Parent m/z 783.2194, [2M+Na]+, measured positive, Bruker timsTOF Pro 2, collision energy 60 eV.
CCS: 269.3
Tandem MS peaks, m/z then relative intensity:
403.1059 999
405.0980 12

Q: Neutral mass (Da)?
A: 380.1154
Q: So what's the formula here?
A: C16H20N4O5S
Q: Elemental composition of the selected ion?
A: C32H40N8NaO10S2+
